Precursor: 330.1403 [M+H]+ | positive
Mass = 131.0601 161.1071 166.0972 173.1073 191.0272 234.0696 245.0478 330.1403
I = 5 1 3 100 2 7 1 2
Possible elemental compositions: C13H17F6N3 (+1.1 ppm), C11H23NO10 (+2.5 ppm), C18H17F2N3O (-2.9 ppm); 22 CHNOPSFCl formulas within 5 ppm
Candidate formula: C18H17F2N3O
Best-matching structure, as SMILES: CC(C)n1nc(CNC(=O)c2ccc(F)c(F)c2)c2ccccc21
Substance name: 3,4-DIFLUORO-N-{[1-(PROPAN-2-YL)-1H-INDAZOL-3-YL]METHYL}BENZAMIDE
MS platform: Orbitrap ID-X
Which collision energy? NCE 20%
